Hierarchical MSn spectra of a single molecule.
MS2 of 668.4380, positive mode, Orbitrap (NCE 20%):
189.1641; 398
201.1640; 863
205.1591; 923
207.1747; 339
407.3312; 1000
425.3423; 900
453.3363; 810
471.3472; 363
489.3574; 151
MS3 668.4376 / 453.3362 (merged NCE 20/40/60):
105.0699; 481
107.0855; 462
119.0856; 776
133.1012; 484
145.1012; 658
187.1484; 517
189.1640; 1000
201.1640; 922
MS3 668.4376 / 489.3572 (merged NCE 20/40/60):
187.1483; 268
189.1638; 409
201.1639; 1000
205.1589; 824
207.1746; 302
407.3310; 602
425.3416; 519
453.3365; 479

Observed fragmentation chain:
C36H62NO10+, minus C6H17NO7 gives C30H45O3+
C36H62NO10+, minus C6H13NO5 gives C30H49O5+
Which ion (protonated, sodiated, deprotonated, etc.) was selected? [M+NH4]+. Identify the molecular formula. C36H58O10. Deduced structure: CC1CCC2(C(=O)OC3OC(CO)C(O)C(O)C3O)CCC3(C)C(=CCC4C5(C)CC(O)C(O)C(C)(C)C5CCC43C)C2C1(C)O.
